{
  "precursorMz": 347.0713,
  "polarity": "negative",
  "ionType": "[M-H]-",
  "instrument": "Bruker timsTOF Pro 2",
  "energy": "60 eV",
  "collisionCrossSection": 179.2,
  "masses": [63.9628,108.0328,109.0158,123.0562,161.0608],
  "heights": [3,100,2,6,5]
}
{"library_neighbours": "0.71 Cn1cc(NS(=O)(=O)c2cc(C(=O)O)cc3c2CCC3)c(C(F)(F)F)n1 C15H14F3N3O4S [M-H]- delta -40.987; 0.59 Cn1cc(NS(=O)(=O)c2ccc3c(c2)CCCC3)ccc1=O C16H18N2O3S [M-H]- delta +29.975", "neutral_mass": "348.0780", "candidate_formulas": "C16H13F5O3 (+0.3 ppm), C16H14ClFN4O2 (-1.0 ppm), C16H16N2O5S (+1.7 ppm), C8H21ClN6O3S2 (-5.5 ppm), C9H16F3N4O5P (-7.1 ppm); 112 CHNOPSFCl formulas within 10 ppm", "formula": "C16H16N2O5S", "smiles": "COc1ccc(NS(=O)(=O)c2cc(C(=O)O)cc3c2CCC3)cn1"}
